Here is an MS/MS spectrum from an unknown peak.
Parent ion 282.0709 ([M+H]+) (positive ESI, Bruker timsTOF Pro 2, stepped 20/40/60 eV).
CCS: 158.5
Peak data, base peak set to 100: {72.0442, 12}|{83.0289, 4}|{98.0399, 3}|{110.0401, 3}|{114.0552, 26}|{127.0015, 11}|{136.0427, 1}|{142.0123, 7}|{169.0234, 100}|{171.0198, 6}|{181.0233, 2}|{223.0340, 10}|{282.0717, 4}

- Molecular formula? C12H12FN3O2S
- Structure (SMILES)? CC(=O)NCCC(=O)Nc1nc2ccc(F)cc2s1
- Which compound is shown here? 3-acetamido-N-(6-fluoro-1,3-benzothiazol-2-yl)propanamide
